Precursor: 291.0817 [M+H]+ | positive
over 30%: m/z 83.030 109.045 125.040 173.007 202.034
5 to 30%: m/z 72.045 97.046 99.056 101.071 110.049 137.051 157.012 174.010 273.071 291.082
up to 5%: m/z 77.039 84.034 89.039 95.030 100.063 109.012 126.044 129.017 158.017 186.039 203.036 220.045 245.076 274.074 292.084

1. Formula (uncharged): C11H15FN2O4S
2. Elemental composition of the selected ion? C11H16FN2O4S+
3. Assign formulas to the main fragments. 202.034 C8H9FNO2S+; 173.007 C7H6FO2S+; 109.045 C7H6F+
4. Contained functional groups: amide, alcohol, sulfonamide, benzene ring, aryl fluoride
5. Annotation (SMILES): Cc1ccc(S(=O)(=O)NCC(=O)NCCO)c(F)c1
6. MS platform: Bruker timsTOF Pro 2
7. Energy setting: stepped 20/40/60 eV
8. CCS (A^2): 164.9
